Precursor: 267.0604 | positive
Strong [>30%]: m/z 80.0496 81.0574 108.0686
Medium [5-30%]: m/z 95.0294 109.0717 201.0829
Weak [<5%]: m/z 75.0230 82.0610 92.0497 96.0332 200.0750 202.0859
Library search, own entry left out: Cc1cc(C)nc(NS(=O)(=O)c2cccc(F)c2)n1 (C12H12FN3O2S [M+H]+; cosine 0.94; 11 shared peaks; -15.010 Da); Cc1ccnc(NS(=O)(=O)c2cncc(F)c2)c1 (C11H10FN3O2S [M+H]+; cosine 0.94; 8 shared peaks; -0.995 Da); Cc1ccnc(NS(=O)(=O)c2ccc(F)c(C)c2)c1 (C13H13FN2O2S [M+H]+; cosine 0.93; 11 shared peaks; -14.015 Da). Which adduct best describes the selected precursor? [M+H]+. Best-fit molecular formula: C12H11FN2O2S. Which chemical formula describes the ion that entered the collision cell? C12H12FN2O2S+. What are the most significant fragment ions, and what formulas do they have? 108.0686 C6H8N2+; 95.0294 C6H4F+; 92.0497 C6H6N+; 80.0496 C5H6N+. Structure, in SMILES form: c1cc(NS(=O)(=O)c2ccc(F)cc2)cnc1C. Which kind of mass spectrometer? Bruker timsTOF Pro 2. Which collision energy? 40 eV. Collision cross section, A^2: 155.4.
